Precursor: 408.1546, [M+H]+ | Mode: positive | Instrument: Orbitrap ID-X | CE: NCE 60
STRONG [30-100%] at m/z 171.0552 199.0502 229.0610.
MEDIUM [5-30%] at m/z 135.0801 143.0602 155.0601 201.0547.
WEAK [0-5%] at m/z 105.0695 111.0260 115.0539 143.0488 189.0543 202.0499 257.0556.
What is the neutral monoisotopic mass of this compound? 407.1481
Which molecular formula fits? C22H21N3O5
Parent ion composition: C22H22N3O5+
Top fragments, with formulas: 229.0610 C12H9N2O3+, 199.0502 C11H7N2O2+, 171.0552 C10H7N2O+
What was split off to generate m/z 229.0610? C10H13NO2
Structure, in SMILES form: COc1ccccc1CCNC(=O)Cn1nc(-c2ccc3c(c2)OCO3)ccc1=O
